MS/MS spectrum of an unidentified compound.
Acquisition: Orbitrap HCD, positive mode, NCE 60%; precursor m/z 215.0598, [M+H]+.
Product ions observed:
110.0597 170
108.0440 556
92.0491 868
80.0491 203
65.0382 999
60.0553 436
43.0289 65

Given [M+H]+, one obtains M = 215.0598 - 1.0073 = 214.0525 Da.
Filtering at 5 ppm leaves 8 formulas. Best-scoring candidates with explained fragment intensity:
C7H10N4O2S +0.4 ppm, 100%
C5H4F2N8 -0.8 ppm, 65%
C15H6N2 -2.7 ppm, 65%
C7H10N4O2S explains m/z 60.0553 as CH6N3+, a fragment for which C15H6N2 has no subformula.
The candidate C7H10N4O2S wins on explained fragment intensity; error +0.4 ppm, RDBE 5.
Major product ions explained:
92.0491 C6H6N+, loss of CH5N3O2S
60.0553 CH6N3+, loss of C6H5NO2S
43.0289 CH3N2+, loss of C6H8N2O2S
Observed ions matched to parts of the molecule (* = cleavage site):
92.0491 *c1ccc(N)cc1
60.0553 *N=C(N)N
Answer: sulfaguanidine; C7H10N4O2S; Nc1ccc(S(=O)(=O)N=C(N)N)cc1
Class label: Benzene and substituted derivatives / Benzenesulfonamides
